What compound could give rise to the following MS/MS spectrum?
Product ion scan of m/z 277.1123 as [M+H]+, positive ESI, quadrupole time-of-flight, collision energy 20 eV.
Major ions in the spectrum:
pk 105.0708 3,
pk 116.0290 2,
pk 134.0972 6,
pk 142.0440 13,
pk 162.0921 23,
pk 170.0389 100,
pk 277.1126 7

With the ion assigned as [M+H]+, the free molecule has mass 277.1123 - 1.0073 = 276.1050.
Of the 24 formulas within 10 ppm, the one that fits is C13H16N4OS (+2.0 ppm, RDBE 8).
The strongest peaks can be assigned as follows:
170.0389 C6H8N3OS+, loss of C7H9N
162.0921 C10H12NO+, loss of C3H5N3S
142.0440 C5H8N3S+, loss of C8H9NO
134.0972 C9H12N+, loss of C4H5N3OS
Fragment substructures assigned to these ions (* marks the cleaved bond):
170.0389 *C(=O)C(C)Sc1nncn1C
162.0921 *C(C)C(=O)N(C)c1ccccc1
142.0440 *C(C)Sc1nncn1C
Assigned: N-methyl-2-[(4-methyl-4H-1,2,4-triazol-3-yl)sulfanyl]-N-phenylpropanamide / C13H16N4OS / CC(Sc1nncn1C)C(=O)N(C)c1ccccc1
